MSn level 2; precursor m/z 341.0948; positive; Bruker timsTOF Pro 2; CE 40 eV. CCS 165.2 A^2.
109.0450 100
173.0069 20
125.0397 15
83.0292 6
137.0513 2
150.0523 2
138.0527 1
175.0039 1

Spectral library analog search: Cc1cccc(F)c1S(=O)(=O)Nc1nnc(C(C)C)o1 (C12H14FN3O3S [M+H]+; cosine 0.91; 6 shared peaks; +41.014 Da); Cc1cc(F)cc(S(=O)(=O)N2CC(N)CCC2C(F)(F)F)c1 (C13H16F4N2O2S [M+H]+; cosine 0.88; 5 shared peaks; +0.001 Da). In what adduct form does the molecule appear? [M+H]+. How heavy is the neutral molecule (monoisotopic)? 340.0869. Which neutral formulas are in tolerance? C15H20ClF3OS (-0.1 ppm), C13H16F4N2O2S (+1.9 ppm), C15H17ClF4O2 (+6.5 ppm), C12H18F2N2O5S (-8.6 ppm); 101 CHNOPSFCl formulas within 10 ppm. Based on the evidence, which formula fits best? C13H16F4N2O2S. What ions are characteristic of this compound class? 109.0450 = fluorobenzyl. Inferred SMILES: NC1CCC(C(F)(F)F)N(S(=O)(=O)c2cccc(C)c2F)C1.
